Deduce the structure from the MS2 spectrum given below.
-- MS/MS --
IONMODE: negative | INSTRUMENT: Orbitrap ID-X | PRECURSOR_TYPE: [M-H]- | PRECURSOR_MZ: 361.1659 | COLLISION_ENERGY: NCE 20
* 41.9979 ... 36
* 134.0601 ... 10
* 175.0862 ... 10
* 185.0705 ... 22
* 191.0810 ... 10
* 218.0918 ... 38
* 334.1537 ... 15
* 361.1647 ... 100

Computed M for [M-H]-: 361.1659 + 1.0073 = 362.1732
Of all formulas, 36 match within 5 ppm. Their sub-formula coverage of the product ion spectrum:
C11H20F2N10O2 -1.9 ppm, 84%
C21H22N4O2 -3.0 ppm, 100%
C12H24FN8O2P -3.3 ppm, 84%
C13H24ClFN8O -3.8 ppm, 77%
Going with C21H22N4O2 here - most fragments fit it, -3.0 ppm off, RDBE 13.
Explained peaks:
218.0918 C11H12N3O2-, loss of C10H9N
191.0810 C10H11N2O2-, loss of C11H10N2
185.0705 C11H9N2O-, loss of C10H12N2O
175.0862 C10H11N2O-, loss of C11H10N2O
41.9979 CNO-, loss of C20H21N3O; cyanate
Observed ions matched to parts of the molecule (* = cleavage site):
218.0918 *NC(=O)c1cc(C(C)C)nc2onc(C)c12
185.0705 *C(=O)NCCc1c[nH]c2ccccc12
175.0862 *c1cc(C(C)C)nc2onc(C)c12
This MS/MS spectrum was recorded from Cc1noc2nc(C(C)C)cc(C(=O)NCCc3c[nH]c4ccccc34)c12, which has the formula C21H22N4O2.
